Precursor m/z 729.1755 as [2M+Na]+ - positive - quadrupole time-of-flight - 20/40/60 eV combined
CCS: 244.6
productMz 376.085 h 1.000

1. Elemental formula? C17H15N5O2S
2. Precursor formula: C34H30N10NaO4S2+
